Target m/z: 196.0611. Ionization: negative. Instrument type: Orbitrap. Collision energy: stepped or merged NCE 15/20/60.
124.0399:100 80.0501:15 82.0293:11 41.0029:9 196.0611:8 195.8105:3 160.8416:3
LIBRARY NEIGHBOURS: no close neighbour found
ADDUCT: [M-H]-
NEUTRAL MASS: 197.0688
FORMULA: C9H11NO4
PRECURSOR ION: C9H10NO4-
FRAGMENTS: 124.0399 C6H6NO2-, 82.0293 C4H4NO-, 80.0501 C5H6N-, 41.0029 C2HO-
RDBE: 5
SMILES: Cc1cc(O)cc(=O)n1CCC(=O)O
